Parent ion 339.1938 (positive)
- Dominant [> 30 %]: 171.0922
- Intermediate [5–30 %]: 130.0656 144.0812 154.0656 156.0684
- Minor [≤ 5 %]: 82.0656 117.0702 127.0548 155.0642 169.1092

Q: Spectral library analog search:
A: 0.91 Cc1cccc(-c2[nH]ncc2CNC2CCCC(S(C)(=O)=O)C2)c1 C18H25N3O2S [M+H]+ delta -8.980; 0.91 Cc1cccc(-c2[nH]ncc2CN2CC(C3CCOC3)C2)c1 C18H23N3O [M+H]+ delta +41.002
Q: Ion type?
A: [M+H]+
Q: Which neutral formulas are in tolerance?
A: C17H35ClS2 (-1.0 ppm), C18H22N6O (+3.0 ppm), C18H30N2S2 (+4.4 ppm), C17H26N2O5 (+7.0 ppm); 34 CHNOPSFCl formulas within 10 ppm
Q: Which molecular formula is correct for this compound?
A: C18H22N6O
Q: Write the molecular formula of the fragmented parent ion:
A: C18H23N6O+
Q: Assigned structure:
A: Cc1cccc(-c2[nH]ncc2CN2CCC(O)(Cn3ccnn3)C2)c1
Q: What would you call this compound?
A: 1-{[5-(3-methylphenyl)-1H-pyrazol-4-yl]methyl}-3-[(1H-1,2,3-triazol-1-yl)methyl]pyrrolidin-3-ol
Q: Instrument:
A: Bruker timsTOF Pro 2
Q: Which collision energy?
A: 40 eV
Q: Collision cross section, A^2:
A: 179.2
